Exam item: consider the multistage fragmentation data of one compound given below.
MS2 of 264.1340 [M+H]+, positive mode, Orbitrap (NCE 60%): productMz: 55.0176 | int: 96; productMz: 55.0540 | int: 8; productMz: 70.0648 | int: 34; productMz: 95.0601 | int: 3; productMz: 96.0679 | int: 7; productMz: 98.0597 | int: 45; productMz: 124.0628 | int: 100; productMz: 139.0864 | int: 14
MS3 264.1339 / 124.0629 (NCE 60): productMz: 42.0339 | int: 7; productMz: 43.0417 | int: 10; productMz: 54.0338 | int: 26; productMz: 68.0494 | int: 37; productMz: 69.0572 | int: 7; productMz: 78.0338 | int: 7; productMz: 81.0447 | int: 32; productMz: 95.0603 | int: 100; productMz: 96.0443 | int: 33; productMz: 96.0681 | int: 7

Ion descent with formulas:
C13H18N3O3+, minus C7H10NO2 gives C6H8N2O+
1. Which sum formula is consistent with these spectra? C13H17N3O3
2. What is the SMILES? COc1ncc(C)cc1NC(=O)C1CCCC(=O)N1
